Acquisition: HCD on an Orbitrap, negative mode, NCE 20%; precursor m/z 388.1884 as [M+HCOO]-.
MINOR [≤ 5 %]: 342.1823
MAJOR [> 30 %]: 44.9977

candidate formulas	C10H27FN7O3P (+1.4 ppm), C19H25N3O3 (+1.8 ppm), C9H23F2N9O3 (+2.9 ppm), C16H32ClF2NS (-2.9 ppm), C14H26ClN7O (+4.3 ppm); 20 CHNOPSFCl formulas within 5 ppm
formula	C19H25N3O3
smiles	Cc1ccc(CN2CC(C(=O)N3CCNC(=O)C3(C)C)CC2=O)cc1
name	3,3-dimethyl-4-{1-[(4-methylphenyl)methyl]-5-oxopyrrolidine-3-carbonyl}piperazin-2-one
